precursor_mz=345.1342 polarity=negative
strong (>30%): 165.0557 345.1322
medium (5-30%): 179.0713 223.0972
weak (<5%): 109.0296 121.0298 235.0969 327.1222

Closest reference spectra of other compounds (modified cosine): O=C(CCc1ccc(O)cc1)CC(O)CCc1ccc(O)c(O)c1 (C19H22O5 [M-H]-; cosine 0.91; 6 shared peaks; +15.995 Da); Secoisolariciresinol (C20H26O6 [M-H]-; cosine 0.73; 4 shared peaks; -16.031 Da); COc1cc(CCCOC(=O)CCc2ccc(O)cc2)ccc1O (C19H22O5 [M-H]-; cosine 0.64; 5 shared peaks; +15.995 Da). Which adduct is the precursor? [M-H]-. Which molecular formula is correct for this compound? C19H22O6. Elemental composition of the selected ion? C19H21O6-. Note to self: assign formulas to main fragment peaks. 223.0972 C12H15O4-, 179.0713 C10H11O3-, 165.0557 C9H9O3-. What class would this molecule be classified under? Linear diarylheptanoids. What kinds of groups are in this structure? ketone, phenol, alcohol, benzene ring. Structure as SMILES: O=C(CCc1ccc(O)c(O)c1)CCC(O)Cc1ccc(O)c(O)c1. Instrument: Orbitrap ID-X. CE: NCE 20.
